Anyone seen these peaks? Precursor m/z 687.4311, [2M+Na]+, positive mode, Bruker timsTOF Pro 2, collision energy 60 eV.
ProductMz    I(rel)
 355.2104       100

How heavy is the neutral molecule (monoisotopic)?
332.2212
Which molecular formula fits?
C18H28N4O2
